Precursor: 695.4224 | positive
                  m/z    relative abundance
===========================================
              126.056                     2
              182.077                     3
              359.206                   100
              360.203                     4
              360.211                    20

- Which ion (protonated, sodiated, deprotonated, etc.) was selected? [2M+Na]+
- Mass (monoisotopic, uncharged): 336.2161
- MolecularFormula: C17H28N4O3
- Proposed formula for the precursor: C34H56N8NaO6+
- Fragmentation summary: 359.206 C17H28N4NaO3+
- Which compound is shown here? 2-{[4-(4,5-dimethylpyrimidin-2-yl)-6,6-dimethylmorpholin-2-yl]methoxy}-N,N-dimethylacetamide
- Annotation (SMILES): Cc1cnc(N2CC(COCC(=O)N(C)C)OC(C)(C)C2)nc1C
- MS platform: Bruker timsTOF Pro 2
- CE: 60 eV
- CCS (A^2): 270.9
